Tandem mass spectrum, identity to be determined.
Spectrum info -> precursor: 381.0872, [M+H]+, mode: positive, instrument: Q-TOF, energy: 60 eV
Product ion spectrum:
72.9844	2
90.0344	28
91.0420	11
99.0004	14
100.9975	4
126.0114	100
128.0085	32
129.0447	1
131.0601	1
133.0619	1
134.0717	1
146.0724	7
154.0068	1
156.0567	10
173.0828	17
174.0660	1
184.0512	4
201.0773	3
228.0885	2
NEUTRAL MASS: 380.0789
FRAGMENTS: 126.0114 C6H5ClN+; 91.0420 C6H5N+; 90.0344 C6H4N+
FORMULA: C18H13ClN6O2
SMILES: O=C(Cc1ccc(Cl)cn1)Nc1ccc(-n2ncc3c(=O)[nH]cnc32)cc1
